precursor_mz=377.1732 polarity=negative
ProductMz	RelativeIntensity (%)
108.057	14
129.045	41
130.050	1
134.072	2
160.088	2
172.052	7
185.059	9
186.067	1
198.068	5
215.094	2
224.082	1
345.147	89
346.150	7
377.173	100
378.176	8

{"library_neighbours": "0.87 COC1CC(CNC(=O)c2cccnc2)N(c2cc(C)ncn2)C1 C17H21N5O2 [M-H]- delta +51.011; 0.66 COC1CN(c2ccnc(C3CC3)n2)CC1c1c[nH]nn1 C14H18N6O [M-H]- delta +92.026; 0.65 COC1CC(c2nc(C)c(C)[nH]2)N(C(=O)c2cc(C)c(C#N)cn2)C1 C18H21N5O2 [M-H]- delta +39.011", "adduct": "[M-H]-", "formula": "C20H22N6O2", "precursor_ion": "C20H21N6O2-", "fragments": "345.147 C19H17N6O-; 198.068 C11H8N3O-; 172.052 C9H6N3O-; 129.045 C8H5N2-; 108.057 C5H6N3-", "smiles": "n1cnc(N2CC(OC)CC2CNC(=O)c2cnc3cnccc3c2)cc1C", "name": "N-{[(2S,4S)-4-methoxy-1-(6-methylpyrimidin-4-yl)pyrrolidin-2-yl]methyl}-1,7-naphthyridine-3-carboxamide", "instrument": "Bruker timsTOF Pro 2", "collision_energy": "stepped 20/40/60 eV", "ccs": "203.7"}
